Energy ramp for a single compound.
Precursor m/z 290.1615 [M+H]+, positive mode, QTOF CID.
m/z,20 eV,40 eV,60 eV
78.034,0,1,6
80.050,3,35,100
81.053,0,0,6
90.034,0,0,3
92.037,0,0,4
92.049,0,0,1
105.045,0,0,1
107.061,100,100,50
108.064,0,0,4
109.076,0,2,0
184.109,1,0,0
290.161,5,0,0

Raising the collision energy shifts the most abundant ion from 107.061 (C6H7N2+) to 80.050 (C5H6N+).
- What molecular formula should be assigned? C14H19N5O2
- Structural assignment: Cc1noc(C2CN(Cc3cccnc3N)CC(C)O2)n1
